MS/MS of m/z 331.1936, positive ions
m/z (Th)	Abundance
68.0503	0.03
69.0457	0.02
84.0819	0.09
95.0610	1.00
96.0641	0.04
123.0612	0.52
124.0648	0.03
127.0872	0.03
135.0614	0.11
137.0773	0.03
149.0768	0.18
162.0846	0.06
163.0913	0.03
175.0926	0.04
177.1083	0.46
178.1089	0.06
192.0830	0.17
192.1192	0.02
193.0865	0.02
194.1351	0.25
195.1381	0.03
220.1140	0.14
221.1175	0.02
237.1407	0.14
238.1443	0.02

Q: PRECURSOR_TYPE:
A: [M+H]+
Q: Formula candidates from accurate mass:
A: C10H25ClF2N8 (+1.4 ppm), C18H23FN4O (+2.2 ppm), C21H22N4 (+5.7 ppm), C13H23F5N4 (+6.2 ppm); 29 CHNOPSFCl formulas within 10 ppm
Q: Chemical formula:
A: C18H23FN4O
Q: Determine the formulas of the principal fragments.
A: 194.1351 C12H17FN+; 192.0830 C11H11FNO+; 177.1083 C12H14F+; 149.0768 C10H10F+; 123.0612 C8H8F+
Q: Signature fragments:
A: 84.0819 = tetrahydropyridinium (piperidine type)
Q: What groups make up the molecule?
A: urea; benzene ring; piperidine; pyrazole; aryl fluoride
Q: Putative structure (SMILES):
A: Cc1cc(F)ccc1C1CCN(C(=O)NC(C)c2cn[nH]c2)CC1
Q: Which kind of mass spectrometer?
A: Bruker timsTOF Pro 2
Q: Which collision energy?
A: 40 eV
Q: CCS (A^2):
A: 187.4
